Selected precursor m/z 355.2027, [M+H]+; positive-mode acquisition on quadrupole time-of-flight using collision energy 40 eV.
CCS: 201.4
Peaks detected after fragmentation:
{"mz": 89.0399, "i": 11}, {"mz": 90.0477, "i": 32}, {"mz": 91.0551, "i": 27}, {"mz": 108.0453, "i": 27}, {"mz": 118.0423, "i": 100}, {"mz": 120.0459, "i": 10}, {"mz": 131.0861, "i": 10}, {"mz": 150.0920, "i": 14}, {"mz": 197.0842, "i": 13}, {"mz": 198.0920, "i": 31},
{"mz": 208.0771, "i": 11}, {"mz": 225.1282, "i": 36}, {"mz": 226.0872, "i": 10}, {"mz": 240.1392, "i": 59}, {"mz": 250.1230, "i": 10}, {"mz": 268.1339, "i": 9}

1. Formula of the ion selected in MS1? C21H27N2O3+
2. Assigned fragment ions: 240.1392 C16H18NO+; 118.0423 C8H6O+; 90.0477 C7H6+
3. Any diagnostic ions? 91.0551 = benzyl/tropylium
4. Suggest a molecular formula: C21H26N2O3
5. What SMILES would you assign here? CCCOc1ccccc1NC(=O)c1ccc(CN2CCOCC2)cc1
